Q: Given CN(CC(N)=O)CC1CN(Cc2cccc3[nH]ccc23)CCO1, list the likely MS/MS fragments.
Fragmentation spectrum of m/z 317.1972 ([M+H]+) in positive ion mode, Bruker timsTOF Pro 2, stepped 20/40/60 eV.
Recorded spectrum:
DOMINANT, over 30%: 130.0654 [C9H8N+] | INTERMEDIATE, 5 to 30%: 188.1395 [C8H18N3O2+]	317.1975 [C17H25N4O2+]	103.0544 | MINOR, up to 5%: 77.0387 [C6H5+]
